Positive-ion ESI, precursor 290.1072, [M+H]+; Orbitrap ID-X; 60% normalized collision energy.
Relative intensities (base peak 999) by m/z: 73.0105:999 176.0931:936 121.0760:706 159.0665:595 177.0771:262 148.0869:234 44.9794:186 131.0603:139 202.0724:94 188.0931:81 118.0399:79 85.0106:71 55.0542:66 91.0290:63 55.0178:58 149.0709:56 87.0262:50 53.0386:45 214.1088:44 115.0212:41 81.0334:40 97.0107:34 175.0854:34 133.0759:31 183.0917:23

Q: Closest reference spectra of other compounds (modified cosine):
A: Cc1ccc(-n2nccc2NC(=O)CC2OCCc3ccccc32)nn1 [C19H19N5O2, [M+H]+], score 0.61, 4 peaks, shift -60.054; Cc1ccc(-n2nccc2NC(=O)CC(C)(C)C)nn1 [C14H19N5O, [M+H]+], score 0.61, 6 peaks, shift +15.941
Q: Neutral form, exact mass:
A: 289.0997
Q: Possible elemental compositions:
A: C7H14F3N5O4 (+0.5 ppm), C13H15N5OS (+0.7 ppm), C8H18F2N3O4P (-1.3 ppm), C9H18ClF2N3O3 (-1.9 ppm), C11H22Cl2FNO2 (-4.3 ppm); 16 CHNOPSFCl formulas within 5 ppm
Q: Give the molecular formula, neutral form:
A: C13H15N5OS
Q: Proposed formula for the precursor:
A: C13H16N5OS+
Q: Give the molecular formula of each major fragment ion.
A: 176.0931 C8H10N5+; 121.0760 C7H9N2+; 73.0105 C3H5S+
Q: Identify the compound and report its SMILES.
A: n1c(-c2ccnc(NC(=O)CC3CSC3)c2)n[nH]c1C
